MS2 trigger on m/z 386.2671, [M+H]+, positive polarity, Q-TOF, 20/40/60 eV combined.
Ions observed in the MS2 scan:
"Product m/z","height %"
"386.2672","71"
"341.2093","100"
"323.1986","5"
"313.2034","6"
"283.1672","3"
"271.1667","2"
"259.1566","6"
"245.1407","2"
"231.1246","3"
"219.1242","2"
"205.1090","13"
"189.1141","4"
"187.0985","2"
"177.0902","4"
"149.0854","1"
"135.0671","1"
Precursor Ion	C20H32N7O+
Neutral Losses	C2H7N (dimethylamine or ethylamine) to 341.2093
Formula	C20H31N7O
Groups	alcohol, tertiary amine, aniline nitrogen, piperidine, pyrrolidine, pyrazole, pyrimidine
Smiles	[nH]1nccc1CC1CCN(c2cc(N3CC(O)CC3CN(C)C)ncn2)CC1
